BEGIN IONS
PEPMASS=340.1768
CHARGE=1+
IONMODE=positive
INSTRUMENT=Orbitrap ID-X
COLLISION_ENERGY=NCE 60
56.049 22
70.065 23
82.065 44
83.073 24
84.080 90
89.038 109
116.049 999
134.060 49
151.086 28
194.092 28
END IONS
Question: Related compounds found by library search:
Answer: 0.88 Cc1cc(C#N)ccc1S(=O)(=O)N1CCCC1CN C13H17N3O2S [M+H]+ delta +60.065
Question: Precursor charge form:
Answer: [M+H]+
Question: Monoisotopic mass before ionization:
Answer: 339.1695
Question: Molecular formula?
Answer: C18H21N5O2
Question: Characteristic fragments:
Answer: 84.080 = tetrahydropyridinium (piperidine type)
Question: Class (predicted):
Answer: Benzonitriles
Question: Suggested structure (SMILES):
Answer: Cn1c(=O)cc(N2CCCC(N)C2)n(Cc2ccccc2C#N)c1=O
Question: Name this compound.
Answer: Alogliptin
